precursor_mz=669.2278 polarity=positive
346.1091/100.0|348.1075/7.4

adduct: [2M+Na]+
formula: C16H21NO4S
fragments: 346.1091 C16H21NNaO4S+
instrument: Bruker timsTOF Pro 2
collision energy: 40 eV
ccs: 279.6
